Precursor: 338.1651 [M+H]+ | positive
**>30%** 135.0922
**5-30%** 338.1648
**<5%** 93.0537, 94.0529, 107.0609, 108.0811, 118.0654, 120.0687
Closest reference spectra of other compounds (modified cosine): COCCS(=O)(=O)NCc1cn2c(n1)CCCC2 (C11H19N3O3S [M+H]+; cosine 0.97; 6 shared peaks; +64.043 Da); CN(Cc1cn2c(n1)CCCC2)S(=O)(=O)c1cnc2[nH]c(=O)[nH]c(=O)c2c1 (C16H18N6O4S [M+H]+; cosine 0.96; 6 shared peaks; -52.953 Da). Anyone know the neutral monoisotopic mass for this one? 337.1572. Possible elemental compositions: C16H29Cl2NO2 (+0.9 ppm), C15H23N5O2S (+1.7 ppm), C10H23F4N5OS (+5.6 ppm), C17H24ClN3O2 (+6.3 ppm), C13H22F3N5S (+9.0 ppm); 38 CHNOPSFCl formulas within 10 ppm. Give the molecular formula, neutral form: C15H23N5O2S. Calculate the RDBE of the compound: 7. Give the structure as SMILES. C1CCCn2cc(CNS(=O)(=O)c3cn(CC(C)C)cn3)nc21. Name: N-({5H,6H,7H,8H-imidazo[1,2-a]pyridin-2-yl}methyl)-1-(2-methylpropyl)-1H-imidazole-4-sulfonamide. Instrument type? Bruker timsTOF Pro 2. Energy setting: stepped 20/40/60 eV. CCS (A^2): 183.3.
